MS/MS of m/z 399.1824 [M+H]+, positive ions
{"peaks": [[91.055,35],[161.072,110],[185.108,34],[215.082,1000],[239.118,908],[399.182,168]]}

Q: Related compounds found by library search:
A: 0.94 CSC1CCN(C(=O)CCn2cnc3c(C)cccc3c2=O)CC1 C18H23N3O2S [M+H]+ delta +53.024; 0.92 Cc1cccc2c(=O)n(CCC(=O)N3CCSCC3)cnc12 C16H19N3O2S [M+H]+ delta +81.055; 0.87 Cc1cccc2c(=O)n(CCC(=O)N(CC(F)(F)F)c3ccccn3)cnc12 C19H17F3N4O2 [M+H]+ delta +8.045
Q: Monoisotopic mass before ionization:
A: 398.1743
Q: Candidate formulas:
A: C24H22N4O2 (+2.1 ppm), C19H23ClN8 (+4.3 ppm), C21H32ClO3P (-6.6 ppm), C17H27FN6S2 (+7.2 ppm), C18H33ClFO4P (-9.5 ppm); 106 CHNOPSFCl formulas within 10 ppm
Q: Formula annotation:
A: C24H22N4O2
Q: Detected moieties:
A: amide, benzene ring, pyridine, pyrimidine
Q: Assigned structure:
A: Cc1cccc2c(=O)n(CCC(=O)N(Cc3ccccc3)c3ccccn3)cnc12
Q: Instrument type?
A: Bruker timsTOF Pro 2
Q: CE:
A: 20 eV
Q: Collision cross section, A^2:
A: 185.1
